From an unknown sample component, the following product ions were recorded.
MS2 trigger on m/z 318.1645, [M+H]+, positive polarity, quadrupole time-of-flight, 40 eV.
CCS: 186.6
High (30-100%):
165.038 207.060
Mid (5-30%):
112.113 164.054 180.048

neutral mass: 317.1562
fragments: 207.060 C10H11N2OS+, 112.113 C7H14N+
formula: C17H23N3OS
smiles: CC(C1CC1)N(C)Cc1nnc(-c2cc3c(s2)CCCC3)o1
